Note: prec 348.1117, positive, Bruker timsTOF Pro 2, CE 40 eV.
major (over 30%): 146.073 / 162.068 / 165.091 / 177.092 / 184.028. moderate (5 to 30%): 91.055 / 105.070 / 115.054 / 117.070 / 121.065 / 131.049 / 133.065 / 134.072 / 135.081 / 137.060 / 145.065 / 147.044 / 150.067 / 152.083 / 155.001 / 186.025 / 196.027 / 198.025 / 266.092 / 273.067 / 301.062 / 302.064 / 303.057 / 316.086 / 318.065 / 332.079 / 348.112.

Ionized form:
[M+H]+
What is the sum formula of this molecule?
C17H18ClN3O3
Report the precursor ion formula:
C17H19ClN3O3+
Substructure-indicative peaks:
121.065 = methoxybenzyl
Which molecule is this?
5-chloro-6-(6,7-dimethoxy-1,2,3,4-tetrahydroisoquinolin-2-yl)pyridine-3-carboxamide
Structure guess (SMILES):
COc1cc2c(cc1OC)CN(c1ncc(C(N)=O)cc1Cl)CC2
